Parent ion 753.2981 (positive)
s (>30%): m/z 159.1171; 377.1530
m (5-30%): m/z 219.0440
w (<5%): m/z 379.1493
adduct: [2M+H]+
neutral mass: 376.1457
formula: C19H24N2O4S
fragments: 377.1530 C19H25N2O4S+, 159.1171 C12H15+
groups: amide, sulfonamide, benzene ring, furan
smiles: CC(NC(=O)c1coc(S(=O)(=O)N(C)C)c1)c1ccc2c(c1)CCCC2
instrument: Bruker timsTOF Pro 2
collision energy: 40 eV
ccs: 263.2
